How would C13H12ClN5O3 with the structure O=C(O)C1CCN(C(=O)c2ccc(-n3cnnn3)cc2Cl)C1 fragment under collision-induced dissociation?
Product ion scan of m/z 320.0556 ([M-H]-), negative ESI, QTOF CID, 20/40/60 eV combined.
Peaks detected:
Mz = 114.0557, rel = 16
Mz = 115.0298, rel = 100
Mz = 142.0390, rel = 4
Mz = 149.9996, rel = 12
Mz = 151.0066, rel = 58
Mz = 164.0157, rel = 7
Mz = 170.0373, rel = 3
Mz = 179.0128, rel = 19
Mz = 185.0715, rel = 3
Mz = 194.0102, rel = 2
Mz = 194.9957, rel = 2
Mz = 206.0137, rel = 8
Mz = 248.0586, rel = 55
Mz = 292.0500, rel = 39
Mz = 320.0550, rel = 63
Collision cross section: 174.9
